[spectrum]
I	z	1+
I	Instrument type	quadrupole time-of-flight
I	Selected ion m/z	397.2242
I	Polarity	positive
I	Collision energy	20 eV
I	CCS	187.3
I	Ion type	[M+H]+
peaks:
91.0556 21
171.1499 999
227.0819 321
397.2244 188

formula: C22H28N4O3
precursor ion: C22H29N4O3+
fragments: 227.0819 C13H11N2O2+; 171.1499 C9H19N2O+
smiles: O=C(Nc1cccn(Cc2ccccc2)c1=O)N1CCC(CN2CCOCC2)C1
